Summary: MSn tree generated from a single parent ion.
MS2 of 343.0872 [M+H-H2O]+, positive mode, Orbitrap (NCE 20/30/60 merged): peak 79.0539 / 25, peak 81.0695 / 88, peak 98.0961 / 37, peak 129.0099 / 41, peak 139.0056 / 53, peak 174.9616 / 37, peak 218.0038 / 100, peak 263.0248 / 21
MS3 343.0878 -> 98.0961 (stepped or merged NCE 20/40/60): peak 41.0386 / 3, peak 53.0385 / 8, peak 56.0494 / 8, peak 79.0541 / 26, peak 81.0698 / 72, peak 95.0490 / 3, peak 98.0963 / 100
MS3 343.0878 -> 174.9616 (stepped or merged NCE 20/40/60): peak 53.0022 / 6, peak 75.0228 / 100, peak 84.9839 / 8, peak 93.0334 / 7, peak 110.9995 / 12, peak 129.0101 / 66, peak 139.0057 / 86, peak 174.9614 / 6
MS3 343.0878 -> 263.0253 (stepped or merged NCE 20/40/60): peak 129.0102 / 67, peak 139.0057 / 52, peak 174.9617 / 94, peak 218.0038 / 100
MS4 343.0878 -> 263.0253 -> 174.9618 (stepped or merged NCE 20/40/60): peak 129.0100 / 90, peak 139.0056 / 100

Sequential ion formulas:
C15H20ClN2O3S+ -(C9H8ClNO3S)-> C6H12N+
C15H20ClN2O3S+ -(C9H16N2O)-> C6H4ClO2S+
C15H20ClN2O3S+ -(C6H8)-> C9H12ClN2O3S+ -(C3H8N2O)-> C6H4ClO2S+
formula: C15H21ClN2O4S
smiles: C1CCCC1(O)CNC(=O)C(C)NS(=O)(=O)c1ccc(Cl)cc1
